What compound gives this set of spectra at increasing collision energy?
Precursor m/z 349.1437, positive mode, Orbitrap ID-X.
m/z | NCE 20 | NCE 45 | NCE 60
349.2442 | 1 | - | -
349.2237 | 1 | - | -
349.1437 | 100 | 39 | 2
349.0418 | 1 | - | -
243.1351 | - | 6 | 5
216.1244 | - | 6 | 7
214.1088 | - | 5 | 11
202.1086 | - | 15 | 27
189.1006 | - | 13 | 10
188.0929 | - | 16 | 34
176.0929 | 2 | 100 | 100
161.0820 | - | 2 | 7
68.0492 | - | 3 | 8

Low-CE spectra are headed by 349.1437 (C15H21N6O2S+); high-CE spectra are headed by 176.0929 (C8H10N5+).
Adduct	[M+H]+
Formula	C15H20N6O2S
Smiles	Cc1cnn(-c2cc(N3CCN(S(=O)(=O)C4CC4)CC3)ncn2)c1
